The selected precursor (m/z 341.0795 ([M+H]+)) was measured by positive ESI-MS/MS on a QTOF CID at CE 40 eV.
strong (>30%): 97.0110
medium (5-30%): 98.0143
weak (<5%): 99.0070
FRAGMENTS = 97.0110 C5H5S+
FORMULA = C15H17FN2O2S2
RDBE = 8
GROUPS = tertiary amine, sulfonamide, benzene ring, piperazine, thiophene, aryl fluoride
SMILES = O=S(=O)(c1ccc(F)cc1)N1CCN(Cc2ccsc2)CC1
